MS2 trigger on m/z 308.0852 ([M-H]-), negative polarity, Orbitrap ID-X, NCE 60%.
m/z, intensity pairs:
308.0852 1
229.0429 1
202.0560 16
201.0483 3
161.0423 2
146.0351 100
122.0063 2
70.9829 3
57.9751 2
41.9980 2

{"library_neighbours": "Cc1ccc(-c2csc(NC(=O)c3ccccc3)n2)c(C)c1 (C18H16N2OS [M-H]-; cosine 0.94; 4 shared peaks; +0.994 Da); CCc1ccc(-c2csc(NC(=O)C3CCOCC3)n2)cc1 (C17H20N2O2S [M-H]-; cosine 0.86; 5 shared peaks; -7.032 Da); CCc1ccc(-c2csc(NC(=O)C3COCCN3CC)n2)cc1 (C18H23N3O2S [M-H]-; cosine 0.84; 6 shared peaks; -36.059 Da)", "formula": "C17H15N3OS", "fragments": "202.0560 C11H10N2S-, 201.0483 C11H9N2S-", "smiles": "Cc1ccc(-c2csc(NC(=O)c3ccncc3)n2)cc1C"}
